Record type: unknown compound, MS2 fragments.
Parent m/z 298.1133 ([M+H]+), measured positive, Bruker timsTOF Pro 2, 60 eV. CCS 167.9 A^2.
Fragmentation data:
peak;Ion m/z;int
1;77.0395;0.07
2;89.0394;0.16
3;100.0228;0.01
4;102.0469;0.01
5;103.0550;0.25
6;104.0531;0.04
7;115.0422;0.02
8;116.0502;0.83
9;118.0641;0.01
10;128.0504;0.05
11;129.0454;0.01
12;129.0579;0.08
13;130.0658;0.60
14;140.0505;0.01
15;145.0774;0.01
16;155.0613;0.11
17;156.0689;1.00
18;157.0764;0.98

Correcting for [M+H]+, the parent compound comes out at 298.1133 - 1.0073 = 297.1060 Da.
Accurate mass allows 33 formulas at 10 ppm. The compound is C15H15N5S (+4.1 ppm, 11 rings plus double bonds).
So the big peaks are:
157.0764 C10H9N2+, loss of C5H7N3S
156.0689 C10H8N2+, loss of C5H8N3S
155.0613 C10H7N2+, loss of C5H9N3S
128.0504 C9H6N+, loss of C6H10N4S
89.0394 C7H5+, loss of C8H11N5S
77.0395 C6H5+, loss of C9H11N5S; phenyl
Annotated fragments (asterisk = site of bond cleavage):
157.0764 *Cc1ccccc1-c1ncc[nH]1
156.0689 *Cc1ccccc1-c1ncc[nH]1
155.0613 *Cc1ccccc1-c1ncc[nH]1
89.0394 *Cc1ccccc1*
Answer: 3-cyclopropyl-N-{[2-(1H-imidazol-2-yl)phenyl]methyl}-1,2,4-thiadiazol-5-amine; C15H15N5S; c1ccc(-c2ncc[nH]2)c(CNc2nc(C3CC3)ns2)c1
